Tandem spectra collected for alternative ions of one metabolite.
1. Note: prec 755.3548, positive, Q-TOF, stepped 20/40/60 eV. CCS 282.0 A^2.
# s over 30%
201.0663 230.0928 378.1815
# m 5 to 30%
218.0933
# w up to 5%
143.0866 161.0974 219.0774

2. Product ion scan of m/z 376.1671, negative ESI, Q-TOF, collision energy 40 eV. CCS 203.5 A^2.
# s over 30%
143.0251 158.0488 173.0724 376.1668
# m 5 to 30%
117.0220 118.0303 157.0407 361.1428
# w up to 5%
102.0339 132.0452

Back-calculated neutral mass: 377.1738 from 755.3548 as [2M+H]+; 377.1744 from 376.1671 as [M-H]-.
Q: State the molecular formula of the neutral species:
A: C22H23N3O3
Q: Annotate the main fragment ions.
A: from the [2M+H]+ precursor, 378.1815 C22H24N3O3+, 230.0928 C12H12N3O2+, 218.0933 C11H12N3O2+, 201.0663 C11H9N2O2+
Q: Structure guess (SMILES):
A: COc1cccc(-c2cc(C(=O)NCC3CCOC3c3ccccc3)[nH]n2)c1
